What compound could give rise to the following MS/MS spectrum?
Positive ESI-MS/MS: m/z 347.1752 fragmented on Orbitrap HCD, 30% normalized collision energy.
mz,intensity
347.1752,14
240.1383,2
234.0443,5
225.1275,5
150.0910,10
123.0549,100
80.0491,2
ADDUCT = [M+H]+
NEUTRAL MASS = 346.1681
PRECURSOR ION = C22H23N2O2+
FRAGMENTS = 225.1275 C16H17O+; 150.0910 C9H12NO+; 123.0549 C6H7N2O+
FORMULA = C22H22N2O2
RDBE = 13
GROUPS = amide, benzene ring, pyridine
SMILES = CCOc1ccc(C(Cc2ccccc2)NC(=O)c2ccncc2)cc1
